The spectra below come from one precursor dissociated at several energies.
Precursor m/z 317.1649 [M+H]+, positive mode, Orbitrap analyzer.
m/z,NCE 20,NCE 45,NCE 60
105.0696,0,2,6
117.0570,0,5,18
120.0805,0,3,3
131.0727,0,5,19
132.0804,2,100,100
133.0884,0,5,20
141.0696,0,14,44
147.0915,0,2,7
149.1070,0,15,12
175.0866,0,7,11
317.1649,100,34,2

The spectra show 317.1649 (C21H21N2O+) as the strongest signal at low energy, with 132.0804 (C9H10N+) taking its place at high energy.
fragments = 175.0866 C10H11N2O+, 149.1070 C9H13N2+, 141.0696 C11H9+, 133.0884 C9H11N+, 132.0804 C9H10N+, 131.0727 C9H9N+, 117.0570 C8H7N+
formula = C21H20N2O
smiles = O=C(Cc1cccc2ccccc12)NCc1ccc(C2CC2)nc1
